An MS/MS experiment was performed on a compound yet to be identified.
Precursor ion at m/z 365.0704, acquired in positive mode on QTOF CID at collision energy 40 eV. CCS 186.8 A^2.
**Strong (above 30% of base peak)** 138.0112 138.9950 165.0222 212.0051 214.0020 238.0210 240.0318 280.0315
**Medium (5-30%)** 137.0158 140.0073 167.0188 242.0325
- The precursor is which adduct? [M+H]+
- Looking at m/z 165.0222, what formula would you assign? C6H5N4S+
- Which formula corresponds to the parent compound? C13H13ClN8OS
- Which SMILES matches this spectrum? CCn1c(SCC(=O)Nc2nnn[nH]2)nnc1-c1cccc(Cl)c1
